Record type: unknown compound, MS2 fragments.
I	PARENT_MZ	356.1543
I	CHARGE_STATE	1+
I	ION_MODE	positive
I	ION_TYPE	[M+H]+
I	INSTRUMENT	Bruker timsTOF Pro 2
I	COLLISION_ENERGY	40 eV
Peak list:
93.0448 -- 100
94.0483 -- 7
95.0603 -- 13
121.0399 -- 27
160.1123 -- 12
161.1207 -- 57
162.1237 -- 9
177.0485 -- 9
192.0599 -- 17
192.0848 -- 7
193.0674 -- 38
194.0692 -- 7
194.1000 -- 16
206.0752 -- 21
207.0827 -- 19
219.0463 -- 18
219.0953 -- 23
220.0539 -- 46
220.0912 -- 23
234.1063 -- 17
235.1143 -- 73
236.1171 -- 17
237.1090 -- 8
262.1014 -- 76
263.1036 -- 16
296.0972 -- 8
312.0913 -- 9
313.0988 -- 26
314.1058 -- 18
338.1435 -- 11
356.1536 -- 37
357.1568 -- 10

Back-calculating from [M+H]+, 356.1543 - 1.0073 yields a neutral mass of 355.1470 Da.
57 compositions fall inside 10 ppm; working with C18H21N5OS (+1.0 ppm; RDBE 11).
Given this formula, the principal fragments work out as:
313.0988 C15H15N5OS+, loss of C3H7
262.1014 C13H16N3OS+, loss of C5H6N2
220.0539 C10H10N3OS+, loss of C8H12N2
121.0399 C6H5N2O+, loss of C12H17N3S
93.0448 C5H5N2+, loss of C13H17N3OS
Substructures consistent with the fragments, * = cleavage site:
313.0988 *n1c(C)cc(-c2csc(NC(=O)c3cnc(C)cn3)n2)c1C
262.1014 *C(=O)Nc1nc(-c2cc(C)n(CCC)c2C)cs1
220.0539 *C(=O)Nc1nc(-c2cc(C)n(*)c2C)cs1
121.0399 *C(=O)c1cnc(C)cn1
Conclusion: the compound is CCCn1c(C)cc(-c2csc(NC(=O)c3cnc(C)cn3)n2)c1C, formula C18H21N5OS.
